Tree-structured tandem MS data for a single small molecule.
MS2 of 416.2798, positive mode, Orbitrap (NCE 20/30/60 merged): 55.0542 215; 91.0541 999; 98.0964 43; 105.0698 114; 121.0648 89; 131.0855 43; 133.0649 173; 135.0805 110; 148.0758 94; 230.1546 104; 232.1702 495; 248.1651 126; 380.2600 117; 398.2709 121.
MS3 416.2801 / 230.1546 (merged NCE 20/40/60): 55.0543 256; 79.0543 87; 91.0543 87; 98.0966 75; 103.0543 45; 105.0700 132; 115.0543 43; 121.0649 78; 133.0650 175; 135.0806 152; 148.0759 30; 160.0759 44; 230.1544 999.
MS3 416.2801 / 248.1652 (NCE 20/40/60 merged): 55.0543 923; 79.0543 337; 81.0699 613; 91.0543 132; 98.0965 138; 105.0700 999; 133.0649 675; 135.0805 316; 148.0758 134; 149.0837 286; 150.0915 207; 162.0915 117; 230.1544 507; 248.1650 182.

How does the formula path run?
C25H38NO4+, minus C10H18O3 gives C15H20NO+
C25H38NO4+, minus C10H16O2 gives C15H22NO2+
1. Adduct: [M+H]+
2. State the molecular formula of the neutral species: C25H37NO4
3. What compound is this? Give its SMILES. OCc1cc(C(O)CNCCCCCCOCCCCc2ccccc2)ccc1O
4. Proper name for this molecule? salmeterol
